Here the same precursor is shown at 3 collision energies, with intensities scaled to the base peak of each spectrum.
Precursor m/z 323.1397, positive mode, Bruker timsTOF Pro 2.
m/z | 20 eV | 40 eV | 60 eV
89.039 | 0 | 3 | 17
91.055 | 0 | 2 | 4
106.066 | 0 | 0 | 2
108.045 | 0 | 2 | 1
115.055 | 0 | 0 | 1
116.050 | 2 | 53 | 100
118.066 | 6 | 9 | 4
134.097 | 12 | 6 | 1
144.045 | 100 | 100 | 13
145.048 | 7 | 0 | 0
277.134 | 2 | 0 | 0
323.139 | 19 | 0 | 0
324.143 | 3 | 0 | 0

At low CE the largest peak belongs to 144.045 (C9H6NO+); by high CE, 116.050 (C8H6N+) is largest.
Adduct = [M+H]+
Fragments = 144.045 C9H6NO+; 134.097 C9H12N+; 116.050 C8H6N+
Formula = C19H18N2O3
Smiles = CC(C)(C(=O)O)c1ccc(NC(=O)c2cccc3cc[nH]c23)cc1
